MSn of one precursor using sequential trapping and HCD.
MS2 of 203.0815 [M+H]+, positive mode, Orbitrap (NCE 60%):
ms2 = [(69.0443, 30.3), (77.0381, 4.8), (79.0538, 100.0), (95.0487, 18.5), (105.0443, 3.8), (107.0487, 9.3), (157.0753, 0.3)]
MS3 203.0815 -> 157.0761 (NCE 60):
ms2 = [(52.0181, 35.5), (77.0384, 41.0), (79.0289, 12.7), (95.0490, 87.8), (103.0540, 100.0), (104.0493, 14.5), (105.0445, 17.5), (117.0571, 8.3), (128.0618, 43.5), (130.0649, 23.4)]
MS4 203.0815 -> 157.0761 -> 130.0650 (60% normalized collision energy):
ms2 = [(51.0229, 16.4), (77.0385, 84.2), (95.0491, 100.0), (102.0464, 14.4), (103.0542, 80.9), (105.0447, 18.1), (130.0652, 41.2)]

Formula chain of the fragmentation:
C11H11N2O2+ -(CH2O2)-> C10H9N2+ -(CHN)-> C9H8N+
Formula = C11H10N2O2
Smiles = O=C(O)C(c1ccccc1)n1cccn1
